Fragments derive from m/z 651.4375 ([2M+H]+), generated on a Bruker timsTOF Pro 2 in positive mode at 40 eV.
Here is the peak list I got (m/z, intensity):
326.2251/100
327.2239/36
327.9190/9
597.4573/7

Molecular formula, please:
C20H27N3O
Which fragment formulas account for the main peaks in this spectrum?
326.2251 C20H28N3O+
